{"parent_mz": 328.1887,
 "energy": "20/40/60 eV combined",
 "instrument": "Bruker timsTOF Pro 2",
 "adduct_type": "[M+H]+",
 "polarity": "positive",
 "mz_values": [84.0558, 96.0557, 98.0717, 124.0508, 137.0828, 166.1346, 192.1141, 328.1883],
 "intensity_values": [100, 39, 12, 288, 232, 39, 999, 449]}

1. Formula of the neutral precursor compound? C16H21N7O
2. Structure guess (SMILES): c1c(C2CCCC2)nn(C)c1NC(=O)Nc1ccn(CCC#N)n1
